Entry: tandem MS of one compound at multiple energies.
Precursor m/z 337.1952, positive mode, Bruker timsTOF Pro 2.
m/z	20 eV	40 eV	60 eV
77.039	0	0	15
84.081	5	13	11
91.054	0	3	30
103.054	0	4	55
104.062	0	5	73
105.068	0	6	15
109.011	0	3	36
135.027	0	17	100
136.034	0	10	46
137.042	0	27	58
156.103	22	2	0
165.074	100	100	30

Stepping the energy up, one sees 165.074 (C10H13S+) lose its lead to 135.027 (C8H7S+).
1. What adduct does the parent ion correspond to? [M+H]+
2. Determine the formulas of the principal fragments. 165.074 C10H13S+, 156.103 C8H14NO2+, 137.042 C8H9S+, 135.027 C8H7S+, 109.011 C6H5S+, 104.062 C8H8+, 103.054 C8H7+, 91.054 C7H7+
3. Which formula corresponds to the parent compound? C18H28N2O2S
4. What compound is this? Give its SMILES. CCOC1CCN(C(=O)NC(C)c2ccc(SCC)cc2)CC1
